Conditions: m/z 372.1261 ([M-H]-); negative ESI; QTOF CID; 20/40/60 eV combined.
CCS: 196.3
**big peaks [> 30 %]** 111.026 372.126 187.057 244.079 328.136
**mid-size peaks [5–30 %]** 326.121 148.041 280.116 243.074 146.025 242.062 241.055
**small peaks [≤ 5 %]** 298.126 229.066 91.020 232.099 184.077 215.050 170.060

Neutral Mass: 373.1326
Precursor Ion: C20H19FNO5-
Fragments: 328.136 C19H19FNO3-, 326.121 C19H17FNO3-, 244.079 C14H11FNO2-, 187.057 C12H8FO-, 111.026 C6H4FO-
Neutral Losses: CO2 (carbon dioxide) to 328.136; CH2O2 (formic acid (or H2O + CO)) to 326.121
Formula: C20H20FNO5
Rdbe: 11
Groups: carboxylic acid, amide, benzene ring, aryl fluoride
Smiles: O=C(O)CN(C(=O)c1ccc(Oc2cccc(F)c2)cc1)C1CCOCC1
